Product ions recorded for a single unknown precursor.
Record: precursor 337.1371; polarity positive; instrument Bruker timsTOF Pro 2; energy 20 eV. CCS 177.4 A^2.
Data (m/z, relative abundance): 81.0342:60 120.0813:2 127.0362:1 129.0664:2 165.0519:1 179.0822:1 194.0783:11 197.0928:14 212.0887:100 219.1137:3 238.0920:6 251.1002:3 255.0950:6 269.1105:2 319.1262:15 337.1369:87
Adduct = [M+H]+
Precursor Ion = C17H19F2N2O3+
Formula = C17H18F2N2O3
Smiles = C1(O)CC(c2ccc(F)c(F)c2)N(CC(=O)NCc2ccco2)C1
